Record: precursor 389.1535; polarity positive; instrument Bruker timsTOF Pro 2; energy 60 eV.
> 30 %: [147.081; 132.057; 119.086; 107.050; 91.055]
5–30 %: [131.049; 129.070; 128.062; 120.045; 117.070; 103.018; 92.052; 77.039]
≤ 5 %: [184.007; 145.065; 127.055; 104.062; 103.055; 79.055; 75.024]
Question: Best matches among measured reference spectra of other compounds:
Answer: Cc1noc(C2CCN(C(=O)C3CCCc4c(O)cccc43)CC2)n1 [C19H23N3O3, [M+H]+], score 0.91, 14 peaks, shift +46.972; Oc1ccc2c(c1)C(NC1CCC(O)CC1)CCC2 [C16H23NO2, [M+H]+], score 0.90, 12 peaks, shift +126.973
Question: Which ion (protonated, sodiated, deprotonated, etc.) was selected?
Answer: [M+H]+
Question: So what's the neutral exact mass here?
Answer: 388.1457
Question: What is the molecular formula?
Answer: C20H24N2O4S
Question: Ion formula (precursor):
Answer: C20H25N2O4S+
Question: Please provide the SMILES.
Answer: C(=O)(NC1CCCc2c(O)cccc21)c1cccc(S(=O)(=O)NC(C)C)c1
